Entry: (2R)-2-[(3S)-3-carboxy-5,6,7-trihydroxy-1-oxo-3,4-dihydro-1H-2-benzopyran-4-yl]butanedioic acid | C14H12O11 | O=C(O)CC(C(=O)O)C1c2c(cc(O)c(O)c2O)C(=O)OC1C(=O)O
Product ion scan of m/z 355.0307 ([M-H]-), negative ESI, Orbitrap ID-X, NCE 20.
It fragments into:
161.060 2
193.013 4 C9H5O5-
205.050 17
249.039 28 C12H9O6-
293.029 5 C13H9O8-
337.019 100 C14H9O10-
355.030 13 C14H11O11-
